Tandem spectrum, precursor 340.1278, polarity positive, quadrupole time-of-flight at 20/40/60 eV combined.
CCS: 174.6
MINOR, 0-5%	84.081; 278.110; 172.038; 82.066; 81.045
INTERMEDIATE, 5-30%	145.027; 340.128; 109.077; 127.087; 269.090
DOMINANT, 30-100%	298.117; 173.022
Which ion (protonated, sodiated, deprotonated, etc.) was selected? [M+H]+. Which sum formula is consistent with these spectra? C16H16F3N3O2. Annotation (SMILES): CC(=O)N1CCCC(c2noc(-c3ccc(F)c(C(F)F)c3)n2)C1. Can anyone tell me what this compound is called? 1-(3-{5-[3-(difluoromethyl)-4-fluorophenyl]-1,2,4-oxadiazol-3-yl}piperidin-1-yl)ethan-1-one.
